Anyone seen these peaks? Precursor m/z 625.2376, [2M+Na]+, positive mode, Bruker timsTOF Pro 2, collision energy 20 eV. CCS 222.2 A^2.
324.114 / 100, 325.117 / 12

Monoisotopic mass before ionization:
301.1238
Elemental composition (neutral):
C13H17F2N3O3
